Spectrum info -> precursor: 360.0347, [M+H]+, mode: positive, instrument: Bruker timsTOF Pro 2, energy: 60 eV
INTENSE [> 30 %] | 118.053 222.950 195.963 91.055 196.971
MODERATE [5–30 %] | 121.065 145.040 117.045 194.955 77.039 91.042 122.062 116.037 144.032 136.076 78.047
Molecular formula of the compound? C16H14BrN3O2. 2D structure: COc1cccc(CNC(=O)c2c[nH]c3ncc(Br)cc23)c1.
